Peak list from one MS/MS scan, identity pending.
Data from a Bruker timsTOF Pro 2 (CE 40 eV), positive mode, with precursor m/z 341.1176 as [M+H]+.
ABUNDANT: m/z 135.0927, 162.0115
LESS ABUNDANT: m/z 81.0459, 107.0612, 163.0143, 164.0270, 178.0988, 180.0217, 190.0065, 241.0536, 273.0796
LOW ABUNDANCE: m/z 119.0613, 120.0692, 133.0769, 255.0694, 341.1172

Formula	C18H17ClN4O
Smiles	O=C(c1cc(Cl)c2ccccc2n1)N1CCCCC1c1ncc[nH]1
Name	4-chloro-2-[2-(1H-imidazol-2-yl)piperidine-1-carbonyl]quinoline
